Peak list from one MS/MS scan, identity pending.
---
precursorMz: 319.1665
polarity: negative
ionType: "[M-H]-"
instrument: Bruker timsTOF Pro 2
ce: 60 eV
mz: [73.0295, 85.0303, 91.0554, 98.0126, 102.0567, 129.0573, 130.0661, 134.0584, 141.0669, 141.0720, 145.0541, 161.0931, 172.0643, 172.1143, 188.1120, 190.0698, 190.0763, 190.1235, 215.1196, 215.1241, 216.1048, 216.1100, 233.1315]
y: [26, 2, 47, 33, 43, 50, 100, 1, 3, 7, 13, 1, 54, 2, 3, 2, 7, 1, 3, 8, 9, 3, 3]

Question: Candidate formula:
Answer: C17H24N2O4
Question: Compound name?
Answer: 2-methyl-3-{3-methyl-2-[(3-methylphenyl)formamido]butanamido}propanoic acid
Question: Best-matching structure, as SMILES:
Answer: C(NC(=O)c1cccc(C)c1)(C(=O)NCC(C)C(=O)O)C(C)C
